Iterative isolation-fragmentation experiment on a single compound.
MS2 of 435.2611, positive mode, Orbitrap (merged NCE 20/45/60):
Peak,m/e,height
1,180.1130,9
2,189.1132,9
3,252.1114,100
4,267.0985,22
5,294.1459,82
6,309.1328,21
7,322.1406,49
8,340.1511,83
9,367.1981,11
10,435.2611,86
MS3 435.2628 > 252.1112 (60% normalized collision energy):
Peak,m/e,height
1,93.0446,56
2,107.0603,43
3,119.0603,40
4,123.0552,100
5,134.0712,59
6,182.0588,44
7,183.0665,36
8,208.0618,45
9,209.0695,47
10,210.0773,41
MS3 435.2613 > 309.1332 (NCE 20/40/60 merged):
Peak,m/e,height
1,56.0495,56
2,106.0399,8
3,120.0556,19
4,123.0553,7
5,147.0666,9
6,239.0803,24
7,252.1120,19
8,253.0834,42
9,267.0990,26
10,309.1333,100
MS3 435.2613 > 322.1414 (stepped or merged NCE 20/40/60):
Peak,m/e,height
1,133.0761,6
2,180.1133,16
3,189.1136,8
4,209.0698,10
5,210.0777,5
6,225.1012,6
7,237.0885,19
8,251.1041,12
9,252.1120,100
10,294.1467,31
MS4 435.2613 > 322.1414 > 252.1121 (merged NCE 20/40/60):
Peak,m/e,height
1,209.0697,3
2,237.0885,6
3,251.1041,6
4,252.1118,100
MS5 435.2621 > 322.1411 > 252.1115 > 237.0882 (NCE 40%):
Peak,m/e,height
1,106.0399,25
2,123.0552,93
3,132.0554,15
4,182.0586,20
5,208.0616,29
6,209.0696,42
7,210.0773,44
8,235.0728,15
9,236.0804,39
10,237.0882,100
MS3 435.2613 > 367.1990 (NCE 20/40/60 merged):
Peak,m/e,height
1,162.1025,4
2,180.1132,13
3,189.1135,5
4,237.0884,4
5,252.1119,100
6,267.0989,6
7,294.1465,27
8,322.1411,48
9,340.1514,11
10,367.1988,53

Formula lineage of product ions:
C23H31N8O+ -(C10H19N2O)-> C13H12N6+
C23H31N8O+ -(C8H16N)-> C15H15N7O+
C23H31N8O+ -(C7H15N)-> C16H16N7O+ -(C3H4NO)-> C13H12N6+ -(CH3)-> C12H9N6+
C23H31N8O+ -(C5H8)-> C18H23N8O+
{"adduct": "[M+H]+", "formula": "C23H30N8O", "name": "Ribociclib", "smiles": "CN(C)C(=O)c1cc2cnc(Nc3ccc(N4CCNCC4)cn3)nc2n1C1CCCC1"}
